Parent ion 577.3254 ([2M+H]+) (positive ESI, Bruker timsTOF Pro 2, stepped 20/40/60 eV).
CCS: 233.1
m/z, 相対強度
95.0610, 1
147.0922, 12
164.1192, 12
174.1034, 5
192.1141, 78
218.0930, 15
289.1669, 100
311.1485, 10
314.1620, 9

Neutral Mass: 288.1586
Formula: C15H20N4O2
Fragments: 289.1669 C15H21N4O2+; 218.0930 C11H12N3O2+; 192.1141 C10H14N3O+; 174.1034 C10H12N3+; 164.1192 C9H14N3+; 147.0922 C9H11N2+
Rdbe: 8
Smiles: C=CC(C)NC(=O)NC1CCCN(c2cccnc2)C1=O
Name: 3-(but-3-en-2-yl)-1-[2-oxo-1-(pyridin-3-yl)piperidin-3-yl]urea
